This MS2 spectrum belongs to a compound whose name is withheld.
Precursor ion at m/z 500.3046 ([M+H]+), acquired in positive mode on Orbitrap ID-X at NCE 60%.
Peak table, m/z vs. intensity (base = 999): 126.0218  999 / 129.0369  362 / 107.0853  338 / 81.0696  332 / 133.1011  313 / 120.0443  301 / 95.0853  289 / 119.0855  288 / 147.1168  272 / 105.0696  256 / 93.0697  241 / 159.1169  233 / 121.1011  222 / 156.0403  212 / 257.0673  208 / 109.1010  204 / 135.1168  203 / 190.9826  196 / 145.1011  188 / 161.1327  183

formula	C26H45NO6S
class	Bile acids, alcohols and derivatives
groups	amide; alcohol; sulfonic acid; steroid-type tetracycle
smiles	N(CCS(=O)(=O)O)C(=O)CCC(C)C1CCC2C3C(O)CC4CC(O)CCC4(C)C3CCC12C
main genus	Homo
